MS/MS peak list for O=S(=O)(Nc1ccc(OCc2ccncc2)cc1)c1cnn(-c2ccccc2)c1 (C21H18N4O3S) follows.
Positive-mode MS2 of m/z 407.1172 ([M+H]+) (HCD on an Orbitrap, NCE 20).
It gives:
93.057:999[C6H7N+] 94.065:56[C6H8N+] 199.086:30[C12H11N2O+] 200.094:95 407.117:146[C21H19N4O3S+]
